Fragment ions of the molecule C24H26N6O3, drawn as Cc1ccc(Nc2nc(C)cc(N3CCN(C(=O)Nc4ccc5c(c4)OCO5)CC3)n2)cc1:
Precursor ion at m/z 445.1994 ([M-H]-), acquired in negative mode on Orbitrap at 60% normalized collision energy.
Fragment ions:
ABUNDANT [> 30 %]: 131.0612 [C8H7N2-], 213.1144 [C12H13N4-]. LESS ABUNDANT [5–30 %]: 225.1146 [C13H13N4-], 282.1722 [C16H20N5-]. LOW ABUNDANCE [≤ 5 %]: 81.0456 [C4H5N2-], 198.1041 [C12H12N3-], 227.1315, 239.1301 [C14H15N4-].
